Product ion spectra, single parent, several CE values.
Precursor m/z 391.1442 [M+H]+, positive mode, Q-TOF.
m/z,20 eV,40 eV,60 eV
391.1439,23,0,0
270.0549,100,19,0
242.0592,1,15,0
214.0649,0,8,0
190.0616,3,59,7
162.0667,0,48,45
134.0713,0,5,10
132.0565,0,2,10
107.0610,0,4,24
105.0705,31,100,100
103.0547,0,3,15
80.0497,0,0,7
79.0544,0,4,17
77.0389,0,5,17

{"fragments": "242.0592 C9H12N3O3S+; 190.0616 C9H8N3O2+; 162.0667 C8H8N3O+; 107.0610 C6H7N2+; 105.0705 C8H9+; 103.0547 C8H7+; 79.0544 C6H7+; 77.0389 C6H5+", "formula": "C18H22N4O4S", "smiles": "n1cn(CC(=O)NCc2ccccc2C)c(=O)c2c1CN(S(C)(=O)=O)CC2", "name": "2-{7-methanesulfonyl-4-oxo-3H,4H,5H,6H,7H,8H-pyrido[3,4-d]pyrimidin-3-yl}-N-[(2-methylphenyl)methyl]acetamide"}
